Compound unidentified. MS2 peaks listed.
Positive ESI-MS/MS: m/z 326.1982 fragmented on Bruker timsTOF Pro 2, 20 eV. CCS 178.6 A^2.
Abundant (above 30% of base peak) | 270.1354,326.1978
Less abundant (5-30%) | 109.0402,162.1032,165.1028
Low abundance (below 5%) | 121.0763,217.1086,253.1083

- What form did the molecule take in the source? [M+H]+
- What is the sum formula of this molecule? C18H23N5O
- functional_groups: amide; nitrile; pyridine; pyrazole
- Molecular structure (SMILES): Cc1cc(C(=O)N(CCC#N)Cc2ccccn2)nn1C(C)(C)C
